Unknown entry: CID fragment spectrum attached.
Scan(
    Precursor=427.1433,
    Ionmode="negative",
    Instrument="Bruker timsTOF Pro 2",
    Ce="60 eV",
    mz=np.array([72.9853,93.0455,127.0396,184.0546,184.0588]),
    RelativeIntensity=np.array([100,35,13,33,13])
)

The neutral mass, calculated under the [M-H]- assumption, is 427.1433 + 1.0073 = 428.1506 Da.
206 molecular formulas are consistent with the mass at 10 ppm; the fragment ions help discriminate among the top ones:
C12H23F3N10S2 +1.2 ppm, 100%
C13H28N6O6S2 -1.4 ppm, 100%
C19H23F3N4O2S +2.8 ppm, 100%
Coverage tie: C19H23F3N4O2S and C12H23F3N10S2. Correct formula C19H23F3N4O2S, mass error +2.8 ppm, RDBE 9.
Formulas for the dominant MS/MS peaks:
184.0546 C7H10N3OS-, loss of C12H12F3NO
93.0455 C5H5N2-, loss of C14H17F3N2O2S
Which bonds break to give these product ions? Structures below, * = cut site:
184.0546 *Nc1nnc(C2CCOCC2)s1
What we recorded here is 3-[5-(oxan-4-yl)-1,3,4-thiadiazol-2-yl]-1-{1-[3-(trifluoromethyl)phenyl]butyl}urea, with formula C19H23F3N4O2S and SMILES CCCC(NC(=O)Nc1nnc(C2CCOCC2)s1)c1cccc(C(F)(F)F)c1.
